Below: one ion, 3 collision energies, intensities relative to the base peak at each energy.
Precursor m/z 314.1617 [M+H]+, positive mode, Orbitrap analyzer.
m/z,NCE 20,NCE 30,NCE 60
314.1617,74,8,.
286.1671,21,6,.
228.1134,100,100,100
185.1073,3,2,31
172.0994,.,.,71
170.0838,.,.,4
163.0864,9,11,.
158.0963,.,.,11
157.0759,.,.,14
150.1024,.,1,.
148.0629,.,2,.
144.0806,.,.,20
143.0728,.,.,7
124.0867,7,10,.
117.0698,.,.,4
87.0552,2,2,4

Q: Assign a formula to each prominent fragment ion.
286.1671 C15H20N5O+; 228.1134 C13H14N3O+; 185.1073 C12H13N2+; 172.0994 C11H12N2+; 163.0864 C9H11N2O+; 157.0759 C10H9N2+
Composition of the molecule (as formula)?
C16H19N5O2
Please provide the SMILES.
Cn1nccc1-c1ccc(CCNC(=O)N2CCNC2=O)cc1
